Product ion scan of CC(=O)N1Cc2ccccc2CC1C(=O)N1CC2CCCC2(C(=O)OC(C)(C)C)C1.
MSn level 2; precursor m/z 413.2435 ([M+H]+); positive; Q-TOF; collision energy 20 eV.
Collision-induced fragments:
| m/z | rel. int. |
|---|---|
| 132.081 | 5 |
| 156.102 | 7 |
| 174.092 | 48 |
| 202.087 | 100 |
| 212.166 | 12 |
